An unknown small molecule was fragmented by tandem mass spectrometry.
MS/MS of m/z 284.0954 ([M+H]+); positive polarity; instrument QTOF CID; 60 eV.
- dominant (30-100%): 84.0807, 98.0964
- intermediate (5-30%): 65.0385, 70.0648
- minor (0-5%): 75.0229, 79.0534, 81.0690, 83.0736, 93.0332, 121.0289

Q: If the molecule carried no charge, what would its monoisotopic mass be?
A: 283.0878
Q: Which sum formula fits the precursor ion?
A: C13H18NO4S+
Q: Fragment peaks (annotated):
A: 98.0964 C6H12N+; 84.0807 C5H10N+; 70.0648 C4H8N+
Q: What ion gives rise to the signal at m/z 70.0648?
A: C4H8N+
Q: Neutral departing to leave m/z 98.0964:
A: C7H6O4S
Q: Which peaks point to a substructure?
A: 84.0807 = tetrahydropyridinium (piperidine type)
Q: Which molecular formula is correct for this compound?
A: C13H17NO4S
Q: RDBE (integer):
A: 6
Q: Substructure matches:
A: carboxylic acid; sulfonamide; benzene ring; piperidine
Q: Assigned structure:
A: CC1CCCN(S(=O)(=O)c2cccc(C(=O)O)c2)C1
